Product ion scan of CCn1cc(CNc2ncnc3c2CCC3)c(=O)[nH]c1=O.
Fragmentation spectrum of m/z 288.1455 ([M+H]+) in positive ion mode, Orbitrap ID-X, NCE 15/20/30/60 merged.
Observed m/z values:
mass,Relative intensity
55.0176,13
56.0492,7
82.0648,3
100.0390,4
110.0598,34
136.0867,46
153.0657,11
288.1454,100
